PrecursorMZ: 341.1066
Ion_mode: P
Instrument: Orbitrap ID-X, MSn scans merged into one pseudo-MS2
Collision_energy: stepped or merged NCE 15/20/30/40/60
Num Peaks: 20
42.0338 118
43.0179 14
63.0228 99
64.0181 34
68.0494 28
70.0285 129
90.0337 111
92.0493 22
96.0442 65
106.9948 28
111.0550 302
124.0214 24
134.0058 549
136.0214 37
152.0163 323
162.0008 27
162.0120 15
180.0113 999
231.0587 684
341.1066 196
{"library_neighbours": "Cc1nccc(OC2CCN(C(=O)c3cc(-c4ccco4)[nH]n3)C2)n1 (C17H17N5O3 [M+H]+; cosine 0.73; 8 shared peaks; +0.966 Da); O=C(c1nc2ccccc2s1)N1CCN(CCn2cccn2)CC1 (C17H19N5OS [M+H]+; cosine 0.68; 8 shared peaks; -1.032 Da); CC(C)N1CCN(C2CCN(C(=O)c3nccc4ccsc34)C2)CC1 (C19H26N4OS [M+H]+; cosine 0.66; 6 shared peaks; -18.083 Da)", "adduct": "[M+H]+", "candidate_formulas": "C17H16N4O2S (-0.2 ppm), C9H20N6O4S2 (+1.7 ppm), C11H18ClF5N2O2 (+4.8 ppm); 43 CHNOPSFCl formulas within 5 ppm", "formula": "C17H16N4O2S", "rdbe": "12", "groups": "amide, benzene ring, pyrrolidine, thiazole, pyrimidine", "smiles": "Cc1nccc(OC2CCN(C(=O)c3nc4ccccc4s3)C2)n1"}
